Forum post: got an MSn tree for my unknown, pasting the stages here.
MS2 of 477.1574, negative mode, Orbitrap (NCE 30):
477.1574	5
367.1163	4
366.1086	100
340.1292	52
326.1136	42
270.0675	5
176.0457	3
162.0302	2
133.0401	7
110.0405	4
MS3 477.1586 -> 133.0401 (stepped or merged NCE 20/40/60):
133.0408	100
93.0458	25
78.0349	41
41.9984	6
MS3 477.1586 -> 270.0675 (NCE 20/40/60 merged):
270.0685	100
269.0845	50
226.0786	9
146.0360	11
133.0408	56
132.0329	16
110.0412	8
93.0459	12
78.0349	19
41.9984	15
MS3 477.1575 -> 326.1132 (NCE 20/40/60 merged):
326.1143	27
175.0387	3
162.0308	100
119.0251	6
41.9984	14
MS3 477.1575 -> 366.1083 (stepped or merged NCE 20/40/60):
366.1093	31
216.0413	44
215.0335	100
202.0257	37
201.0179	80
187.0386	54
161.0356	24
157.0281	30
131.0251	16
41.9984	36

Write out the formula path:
C25H22FN4O5- -(C8H14FNO4)-> C17H8N3O-
C25H22FN4O5- -(C8H6FNO)-> C17H16N3O4-
C25H22FN4O5- -(C6H6FN)-> C19H16N3O5-
ADDUCT: [M-H]-
FORMULA: C25H23FN4O5
SMILES: COc1ccc(CCn2c(=O)c3ncccc3n(CC(=O)Nc3ccc(F)cc3)c2=O)cc1OC
